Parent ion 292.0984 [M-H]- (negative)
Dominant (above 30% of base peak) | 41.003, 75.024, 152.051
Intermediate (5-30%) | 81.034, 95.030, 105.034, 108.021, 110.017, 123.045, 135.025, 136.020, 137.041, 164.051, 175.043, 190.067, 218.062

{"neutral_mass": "293.1063", "formula": "C15H16FNO4", "fragments": "218.062 C12H9FNO2-; 164.051 C9H7FNO-; 152.051 C8H7FNO-; 137.041 C8H6FO-; 135.025 C8H4FO-; 110.017 C6H3FO-; 81.034 C5H5O-; 75.024 C6H3-", "name": "5-({[1-(3-fluoro-4-methoxyphenyl)ethyl]amino}methyl)furan-2-carboxylic acid", "smiles": "COc1ccc(C(C)NCc2ccc(C(=O)O)o2)cc1F", "instrument": "Orbitrap ID-X", "collision_energy": "NCE 60%"}
